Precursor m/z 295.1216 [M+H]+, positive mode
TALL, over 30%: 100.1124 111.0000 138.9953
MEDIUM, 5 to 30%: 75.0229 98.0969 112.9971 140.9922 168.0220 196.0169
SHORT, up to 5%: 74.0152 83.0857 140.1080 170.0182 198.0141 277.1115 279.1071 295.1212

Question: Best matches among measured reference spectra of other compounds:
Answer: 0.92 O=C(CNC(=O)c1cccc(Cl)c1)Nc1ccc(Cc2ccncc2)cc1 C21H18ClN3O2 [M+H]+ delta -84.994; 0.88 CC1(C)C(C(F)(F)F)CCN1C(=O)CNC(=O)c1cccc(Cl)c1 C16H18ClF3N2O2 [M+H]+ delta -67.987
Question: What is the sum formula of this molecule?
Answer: C15H19ClN2O2
Question: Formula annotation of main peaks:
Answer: 196.0169 C9H7ClNO2+; 168.0220 C8H7ClNO+; 138.9953 C7H4ClO+; 111.0000 C6H4Cl+; 100.1124 C6H14N+; 98.0969 C6H12N+; 75.0229 C6H3+
Question: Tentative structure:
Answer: O=C(NCC(=O)N1CCCCCC1)c1ccc(Cl)cc1
Question: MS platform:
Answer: Bruker timsTOF Pro 2
Question: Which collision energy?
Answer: stepped 20/40/60 eV
Question: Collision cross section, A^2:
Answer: 170.7
